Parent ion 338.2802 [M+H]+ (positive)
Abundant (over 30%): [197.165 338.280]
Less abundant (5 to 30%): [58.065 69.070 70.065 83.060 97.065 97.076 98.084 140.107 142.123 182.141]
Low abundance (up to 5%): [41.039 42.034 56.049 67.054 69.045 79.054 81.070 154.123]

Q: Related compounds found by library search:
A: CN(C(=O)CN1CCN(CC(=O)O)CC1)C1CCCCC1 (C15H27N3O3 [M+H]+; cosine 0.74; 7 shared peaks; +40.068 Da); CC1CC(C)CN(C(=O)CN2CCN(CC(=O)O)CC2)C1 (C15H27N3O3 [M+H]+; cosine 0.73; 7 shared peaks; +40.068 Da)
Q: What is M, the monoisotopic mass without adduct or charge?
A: 337.2729
Q: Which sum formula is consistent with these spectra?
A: C19H35N3O2
Q: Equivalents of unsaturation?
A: 4
Q: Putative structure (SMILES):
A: CC1CCCC(NC(=O)CN2CCN(CCC3CCOC3)CC2)C1
Q: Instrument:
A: Orbitrap ID-X, MSn scans merged into one pseudo-MS2
Q: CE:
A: NCE 20/40/45/60 merged
